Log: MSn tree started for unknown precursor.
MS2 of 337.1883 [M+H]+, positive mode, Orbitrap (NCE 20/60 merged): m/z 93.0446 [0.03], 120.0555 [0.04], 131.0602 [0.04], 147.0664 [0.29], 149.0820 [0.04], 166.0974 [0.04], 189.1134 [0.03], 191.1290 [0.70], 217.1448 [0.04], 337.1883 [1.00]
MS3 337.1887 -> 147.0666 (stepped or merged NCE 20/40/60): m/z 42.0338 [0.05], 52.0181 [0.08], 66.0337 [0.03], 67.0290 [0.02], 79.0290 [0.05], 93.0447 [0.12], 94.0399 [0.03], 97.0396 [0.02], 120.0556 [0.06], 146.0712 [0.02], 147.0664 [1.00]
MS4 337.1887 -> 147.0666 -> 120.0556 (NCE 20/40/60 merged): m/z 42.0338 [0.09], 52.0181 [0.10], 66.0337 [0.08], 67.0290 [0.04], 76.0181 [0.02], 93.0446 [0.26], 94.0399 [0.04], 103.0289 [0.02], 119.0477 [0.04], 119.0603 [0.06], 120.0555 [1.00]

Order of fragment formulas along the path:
C17H21N8+ -(C10H14N4)-> C7H7N4+ -(CHN)-> C6H6N3+
FORMULA	C17H20N8
SMILES	N#Cc1nccnc1N1CCN(c2nccc(N3CCCC3)n2)CC1
NAME	3-{4-[4-(pyrrolidin-1-yl)pyrimidin-2-yl]piperazin-1-yl}pyrazine-2-carbonitrile
